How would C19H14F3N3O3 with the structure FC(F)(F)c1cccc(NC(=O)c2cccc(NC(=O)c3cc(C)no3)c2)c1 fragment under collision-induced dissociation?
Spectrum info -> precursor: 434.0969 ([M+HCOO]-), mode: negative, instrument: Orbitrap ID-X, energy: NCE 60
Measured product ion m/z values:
305.053	999
278.067	20
186.017	710
166.010	78	C8H2F2NO-
160.037	264
125.035	36	C5H5N2O2-
118.029	129	C7H4NO-
116.050	24
102.034	22	C7H4N-
92.050	384	C6H6N-
82.029	44	C4H4NO-
41.998	265	CNO-
41.003	30
